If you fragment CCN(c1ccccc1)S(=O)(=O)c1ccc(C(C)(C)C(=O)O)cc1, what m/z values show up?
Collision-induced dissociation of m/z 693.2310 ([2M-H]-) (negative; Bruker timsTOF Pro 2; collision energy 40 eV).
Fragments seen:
30-100%: 182.041 [C9H10O2S-] / 302.123 [C17H20NO2S-]
5-30%: 181.031 [C9H9O2S-]
Ion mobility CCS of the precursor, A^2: 249.0
